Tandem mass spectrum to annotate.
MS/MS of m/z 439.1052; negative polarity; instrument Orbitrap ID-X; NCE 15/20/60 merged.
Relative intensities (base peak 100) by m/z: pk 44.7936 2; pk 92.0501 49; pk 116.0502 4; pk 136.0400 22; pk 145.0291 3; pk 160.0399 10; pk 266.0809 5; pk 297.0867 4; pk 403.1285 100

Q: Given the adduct [M+Cl]-, what is the neutral mass? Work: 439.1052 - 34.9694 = 404.1358 Da.
86 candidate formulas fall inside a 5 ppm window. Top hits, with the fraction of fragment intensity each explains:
C16H17FN8O4 +0.3 ppm, 99%
C13H22Cl2N10O +0.7 ppm, 99%
C23H20N2O5 -3.5 ppm, 99%
Rather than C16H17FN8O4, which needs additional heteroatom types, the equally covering C23H20N2O5 is selected (-3.5 ppm, RDBE 15).
Key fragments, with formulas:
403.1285 C23H19N2O5-, loss of hydrogen chloride (ClH)
297.0867 C16H13N2O4-, loss of C7H7ClO
160.0399 C9H6NO2-, loss of C14H14ClNO3
136.0400 C7H6NO2-, loss of C16H14ClNO3
116.0502 C8H6N-, loss of C15H14ClNO5
92.0501 C6H6N-, loss of C17H14ClNO5
Rough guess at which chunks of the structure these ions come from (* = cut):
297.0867 *C(NC(=O)c1ccccc1)C(=O)Nc1ccc(C(=O)O)cc1
160.0399 *C(=O)C(*)NC(=O)c1ccccc1
136.0400 *Nc1ccc(C(=O)O)cc1
92.0501 *Nc1ccc(*)cc1
Ontology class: Organic acids and derivatives > Carboxylic acids and derivatives > Amino acids, peptides, and analogues
Compound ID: bentiromide; molecular formula C23H20N2O5; SMILES O=C(O)c1ccc(NC(=O)C(Cc2ccc(O)cc2)NC(=O)c2ccccc2)cc1
